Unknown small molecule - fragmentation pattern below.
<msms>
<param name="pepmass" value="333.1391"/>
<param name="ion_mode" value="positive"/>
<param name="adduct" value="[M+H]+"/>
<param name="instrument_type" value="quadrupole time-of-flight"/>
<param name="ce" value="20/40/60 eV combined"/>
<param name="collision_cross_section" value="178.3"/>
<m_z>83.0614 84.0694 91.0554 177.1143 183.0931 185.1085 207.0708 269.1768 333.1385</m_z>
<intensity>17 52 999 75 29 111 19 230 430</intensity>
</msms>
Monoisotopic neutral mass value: 332.1307
PRECURSOR_FORMULA: C16H21N4O2S+
Assigned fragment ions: 177.1143 C9H13N4+, 91.0554 C7H7+, 84.0694 C4H8N2+
Calculated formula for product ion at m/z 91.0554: C7H7+
How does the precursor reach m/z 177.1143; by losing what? C7H8O2S
Characteristic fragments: 91.0554 = benzyl/tropylium
Which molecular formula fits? C16H20N4O2S
RDBE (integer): 9
What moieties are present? tertiary amine, sulfonamide, benzene ring, piperazine
Enter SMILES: O=S(=O)(Cc1ccccc1)N1CCN(Cc2cnccn2)CC1
